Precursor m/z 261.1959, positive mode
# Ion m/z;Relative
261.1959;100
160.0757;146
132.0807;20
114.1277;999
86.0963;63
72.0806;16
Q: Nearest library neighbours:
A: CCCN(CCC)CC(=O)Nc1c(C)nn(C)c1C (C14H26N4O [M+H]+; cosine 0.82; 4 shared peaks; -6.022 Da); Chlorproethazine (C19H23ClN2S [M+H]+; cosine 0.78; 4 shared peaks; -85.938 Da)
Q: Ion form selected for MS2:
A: [M+H]+
Q: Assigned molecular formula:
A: C16H24N2O
Q: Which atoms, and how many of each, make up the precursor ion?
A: C16H25N2O+
Q: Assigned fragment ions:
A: 160.0757 C10H10NO+; 114.1277 C7H16N+; 86.0963 C5H12N+
Q: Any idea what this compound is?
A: ropinirole
Q: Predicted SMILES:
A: CCCN(CCC)CCc1cccc2c1CC(=O)N2
Q: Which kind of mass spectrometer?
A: Orbitrap ID-X
Q: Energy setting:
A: 30% (normalized)
